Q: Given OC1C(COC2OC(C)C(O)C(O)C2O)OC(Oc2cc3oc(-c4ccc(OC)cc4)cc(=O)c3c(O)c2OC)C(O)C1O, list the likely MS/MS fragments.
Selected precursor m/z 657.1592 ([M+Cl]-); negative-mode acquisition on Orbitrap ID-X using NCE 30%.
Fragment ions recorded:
Large (above 30% of base peak) | 313.0704
Medium (5-30%) | 298.0472
Small (below 5%) | 313.1134
